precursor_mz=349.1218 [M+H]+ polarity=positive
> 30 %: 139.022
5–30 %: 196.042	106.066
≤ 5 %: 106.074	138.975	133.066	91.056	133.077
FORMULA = C17H20N2O4S
RDBE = 9
SMILES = COc1cc(NC(=O)CNC(=O)c2cc(C)c(C)s2)cc(OC)c1
INSTRUMENT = Bruker timsTOF Pro 2
COLLISION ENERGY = 40 eV
CCS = 186.3
